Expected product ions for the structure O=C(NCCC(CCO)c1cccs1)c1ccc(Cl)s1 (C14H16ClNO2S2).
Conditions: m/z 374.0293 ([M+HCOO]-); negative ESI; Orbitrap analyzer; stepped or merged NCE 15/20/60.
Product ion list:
strong (>30%): 328.023 [C14H15ClNO2S2-]
medium (5-30%): 41.998 [CNO-] 44.998 80.980 [C4HS-] 116.957 [C4H2ClS-] 210.058 [C10H12NO2S-]
